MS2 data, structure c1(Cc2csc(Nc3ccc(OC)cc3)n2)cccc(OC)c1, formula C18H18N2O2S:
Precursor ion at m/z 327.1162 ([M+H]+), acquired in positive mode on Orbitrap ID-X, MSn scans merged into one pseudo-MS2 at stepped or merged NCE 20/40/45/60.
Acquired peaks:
m/z  Rel. Int. (%)
65.0385  4
78.0463  6
91.0542  11
121.0647  47
146.0727  2
161.0835  2
176.0403  5
191.0273  5
204.0352  25
206.0509  5
219.0588  28
327.1158  100
